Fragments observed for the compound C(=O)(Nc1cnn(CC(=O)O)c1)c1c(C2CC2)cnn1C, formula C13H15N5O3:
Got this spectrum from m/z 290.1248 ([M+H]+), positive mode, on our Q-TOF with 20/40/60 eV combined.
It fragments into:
80.0491 21
93.0571 7
94.0651 24
95.0604 18
105.0453 18
121.0764 56
122.0346 10
123.0922 35
140.0460 5
149.0712 26
162.0670 6
190.0973 5
201.0774 6
202.0735 20
244.1197 48
290.1251 100
Ion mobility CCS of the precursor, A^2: 172.4
